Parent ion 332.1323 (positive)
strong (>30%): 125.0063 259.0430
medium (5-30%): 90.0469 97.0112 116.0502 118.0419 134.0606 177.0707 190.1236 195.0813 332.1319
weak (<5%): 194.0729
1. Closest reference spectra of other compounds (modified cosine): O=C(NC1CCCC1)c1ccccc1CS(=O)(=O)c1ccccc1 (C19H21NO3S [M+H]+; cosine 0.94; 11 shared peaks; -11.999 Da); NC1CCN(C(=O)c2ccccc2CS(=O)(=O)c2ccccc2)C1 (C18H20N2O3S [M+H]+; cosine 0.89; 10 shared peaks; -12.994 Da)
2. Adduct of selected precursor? [M+H]+
3. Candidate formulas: C18H21NO3S (+2.4 ppm), C11H18FN7O2S (+7.1 ppm), C15H17N5O4 (-9.2 ppm); 54 CHNOPSFCl formulas within 10 ppm
4. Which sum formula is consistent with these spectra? C18H21NO3S
5. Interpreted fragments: 259.0430 C14H11O3S+; 190.1236 C12H16NO+; 134.0606 C8H8NO+; 125.0063 C6H5OS+; 118.0419 C8H6O+; 116.0502 C8H6N+; 97.0112 C5H5S+; 90.0469 C7H6+
6. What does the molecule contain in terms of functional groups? amide, sulfone, benzene ring
7. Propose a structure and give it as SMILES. CC(C)CNC(=O)c1ccccc1CS(=O)(=O)c1ccccc1
8. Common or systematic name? 2-[(benzenesulfonyl)methyl]-N-(2-methylpropyl)benzamide
9. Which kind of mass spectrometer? Bruker timsTOF Pro 2
10. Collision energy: 20/40/60 eV combined
11. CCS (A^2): 175.7
